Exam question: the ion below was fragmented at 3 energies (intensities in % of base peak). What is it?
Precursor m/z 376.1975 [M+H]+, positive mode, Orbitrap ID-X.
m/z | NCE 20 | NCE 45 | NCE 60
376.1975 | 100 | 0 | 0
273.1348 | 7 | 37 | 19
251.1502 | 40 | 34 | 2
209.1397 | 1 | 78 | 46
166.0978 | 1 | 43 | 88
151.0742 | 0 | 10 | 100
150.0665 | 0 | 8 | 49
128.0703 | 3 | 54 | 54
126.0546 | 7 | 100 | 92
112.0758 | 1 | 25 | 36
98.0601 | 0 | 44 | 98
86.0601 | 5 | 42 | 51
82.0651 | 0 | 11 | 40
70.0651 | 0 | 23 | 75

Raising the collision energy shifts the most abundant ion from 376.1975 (C18H26N5O4+) to 151.0742 (C7H9N3O+).
Fragments	273.1348 C14H17N4O2+, 251.1502 C12H19N4O2+, 209.1397 C10H17N4O+, 166.0978 C8H12N3O+, 151.0742 C7H9N3O+, 150.0665 C7H8N3O+, 128.0703 C6H10NO2+, 126.0546 C6H8NO2+
Formula	C18H25N5O4
Smiles	COc1ccc(NC(=O)C2CCNC(=O)C2)c(N2CCN(C(C)=O)CC2)n1
Name	N-[2-(4-acetylpiperazin-1-yl)-6-methoxypyridin-3-yl]-2-oxopiperidine-4-carboxamide
